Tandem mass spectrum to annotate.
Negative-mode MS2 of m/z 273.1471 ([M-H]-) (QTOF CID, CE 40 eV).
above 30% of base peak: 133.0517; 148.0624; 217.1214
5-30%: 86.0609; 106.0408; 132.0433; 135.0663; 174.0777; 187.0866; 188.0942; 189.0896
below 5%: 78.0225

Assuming [M-H]-, what neutral mass results? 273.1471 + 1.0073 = 274.1544 Da.
Mass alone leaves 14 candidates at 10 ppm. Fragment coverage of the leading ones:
C13H18N6O +0.6 ppm, 100%
C8H18F4N6 +5.4 ppm, 25%
C12H22N2O5 +5.5 ppm, 97%
C15H24F2S -8.4 ppm, 46%
Selected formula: C13H18N6O (error +0.6 ppm, RDBE 8).
Assigned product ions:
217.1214 C10H13N6-, loss of C3H4O
189.0896 C8H9N6-, loss of C5H8O
188.0942 C9H10N5-, loss of C4H7NO
148.0624 C6H6N5-, loss of C7H11NO
135.0663 C6H7N4-, loss of C7H10N2O
133.0517 C6H5N4-, loss of C7H12N2O
86.0609 C4H8NO-, loss of C9H9N5
Structural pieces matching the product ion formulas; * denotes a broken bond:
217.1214 *N1CCC(Nc2ccc3nnc(C)n3n2)C1
148.0624 *Nc1ccc2nnc(C)n2n1
135.0663 *c1ccc2nnc(C)n2n1
133.0517 *c1ccc2nnc(C)n2n1
Match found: C13H18N6O / CCC(=O)N1CCC(Nc2ccc3nnc(C)n3n2)C1
